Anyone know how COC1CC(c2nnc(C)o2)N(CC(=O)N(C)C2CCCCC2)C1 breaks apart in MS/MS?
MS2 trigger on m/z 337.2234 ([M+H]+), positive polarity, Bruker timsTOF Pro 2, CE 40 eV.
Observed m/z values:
80.050 35 C5H6N+
83.086 8 C6H11+
112.076 3 C6H10NO+
114.092 7 C6H12NO+
126.129 3 C8H16N+
139.087 100 C7H11N2O+
221.165 10 C13H21N2O+
253.191 23 C14H25N2O2+
